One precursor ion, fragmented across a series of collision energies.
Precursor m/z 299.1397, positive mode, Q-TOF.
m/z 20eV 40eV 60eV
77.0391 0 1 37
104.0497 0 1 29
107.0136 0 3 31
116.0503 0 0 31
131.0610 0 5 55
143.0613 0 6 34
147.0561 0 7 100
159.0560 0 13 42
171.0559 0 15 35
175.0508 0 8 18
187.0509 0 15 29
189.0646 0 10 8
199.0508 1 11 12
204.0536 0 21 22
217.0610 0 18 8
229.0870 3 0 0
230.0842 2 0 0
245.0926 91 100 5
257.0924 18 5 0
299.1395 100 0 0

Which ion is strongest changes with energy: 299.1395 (C17H19N2O3+) at the low end, 147.0561 (C8H7N2O+) at the high end.
ADDUCT: [M+H]+
FRAGMENTS: 257.0924 C14H13N2O3+; 245.0926 C13H13N2O3+; 217.0610 C11H9N2O3+; 204.0536 C10H8N2O3+; 199.0508 C11H7N2O2+; 187.0509 C10H7N2O2+; 175.0508 C9H7N2O2+; 171.0559 C10H7N2O+
FORMULA: C17H18N2O3
SMILES: O=c1ccc(-c2ccc3c(c2)OCCCO3)nn1CC1CC1
